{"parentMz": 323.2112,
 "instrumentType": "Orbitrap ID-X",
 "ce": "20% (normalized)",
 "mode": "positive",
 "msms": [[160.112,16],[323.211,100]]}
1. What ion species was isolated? [M+H]+
2. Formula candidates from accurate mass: C13H30N4O3S (+0.2 ppm), C21H26N2O (-1.8 ppm), C13H28ClFN6 (-2.7 ppm), C14H23FN8 (+3.0 ppm); 7 CHNOPSFCl formulas within 5 ppm
3. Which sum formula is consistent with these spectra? C21H26N2O
4. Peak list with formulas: 160.112 C11H14N+
5. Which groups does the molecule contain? amide; aniline nitrogen; benzene ring; pyrrolidine
6. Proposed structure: Cc1ccccc1CCC(=O)NCC1CCCN1c1ccccc1
